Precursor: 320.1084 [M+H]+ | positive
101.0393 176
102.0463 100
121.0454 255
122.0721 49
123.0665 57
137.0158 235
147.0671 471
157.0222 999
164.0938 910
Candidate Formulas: C15H15ClFN5 (+3.5 ppm), C11H20ClF2NO5 (+4.1 ppm), C7H16F3N7O2S (-8.5 ppm), C9H18N7O2PS (+9.7 ppm); 60 CHNOPSFCl formulas within 10 ppm
Formula: C15H15ClFN5
Fragments: 164.0938 C7H10N5+; 157.0222 C8H7ClF+; 147.0671 C7H7N4+; 137.0158 C8H6Cl+; 121.0454 C8H6F+
Rdbe: 10
Groups: benzene ring; pyrazole; pyrimidine; aryl fluoride; aryl chloride
Smiles: Clc1cc(F)ccc1C(C)Nc1nc(C)nc2c1cnn2C
Name: N-[(1R)-1-(2-chloro-4-fluorophenyl)ethyl]-1,6-dimethyl-1H-pyrazolo[3,4-d]pyrimidin-4-amine
Instrument: Bruker timsTOF Pro 2
Collision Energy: 40 eV
